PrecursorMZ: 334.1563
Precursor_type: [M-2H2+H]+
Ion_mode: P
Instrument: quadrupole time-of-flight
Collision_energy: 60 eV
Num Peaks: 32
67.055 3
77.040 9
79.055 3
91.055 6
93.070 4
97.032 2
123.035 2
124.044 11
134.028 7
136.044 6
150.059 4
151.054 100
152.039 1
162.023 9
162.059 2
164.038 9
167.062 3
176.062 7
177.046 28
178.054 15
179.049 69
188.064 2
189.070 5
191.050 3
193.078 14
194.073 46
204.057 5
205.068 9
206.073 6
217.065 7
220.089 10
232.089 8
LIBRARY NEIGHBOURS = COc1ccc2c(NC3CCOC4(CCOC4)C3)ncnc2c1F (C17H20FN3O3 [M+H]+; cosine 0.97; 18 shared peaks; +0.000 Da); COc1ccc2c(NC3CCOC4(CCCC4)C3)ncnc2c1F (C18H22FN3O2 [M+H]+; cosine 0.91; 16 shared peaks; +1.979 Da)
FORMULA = C20H23N3O2
FRAGMENTS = 205.068 C15H9O+, 193.078 C13H9N2+, 151.054 C12H7+, 91.055 C7H7+, 77.040 C6H5+
RDBE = 11
SMILES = C(NC(=O)N1CCNC(=O)CC1)c1ccc(-c2ccccc2)c(C)c1
